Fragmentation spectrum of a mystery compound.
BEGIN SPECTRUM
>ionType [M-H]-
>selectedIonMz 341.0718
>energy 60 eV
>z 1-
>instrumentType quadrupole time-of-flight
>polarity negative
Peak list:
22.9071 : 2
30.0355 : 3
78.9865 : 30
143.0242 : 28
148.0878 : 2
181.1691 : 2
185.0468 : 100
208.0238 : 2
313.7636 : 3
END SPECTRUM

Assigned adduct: [M-H]-. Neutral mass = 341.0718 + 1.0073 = 342.0791 Da.
Against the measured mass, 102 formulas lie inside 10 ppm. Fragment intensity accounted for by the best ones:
C16H14N4O3S +1.2 ppm, 96%
C13H15FN4O4S -2.1 ppm, 96%
C14H16FN2O5P +2.9 ppm, 96%
Candidate C16H14N4O3S preferred (+1.2 ppm, RDBE 12); candidates such as C13H15FN4O4S achieve the same coverage only with more heteroatom kinds.
Assigned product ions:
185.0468 C9H5N4O-, loss of C7H8O2S
78.9865 CH3O2S-, loss of C15H10N4O
Explained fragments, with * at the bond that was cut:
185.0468 *C(=O)Nc1cccc(-c2nnc[nH]2)c1
78.9865 *S(C)(=O)=O
Formula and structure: C16H14N4O3S; CS(=O)(=O)c1cccc(C(=O)Nc2cccc(-c3nnc[nH]3)c2)c1
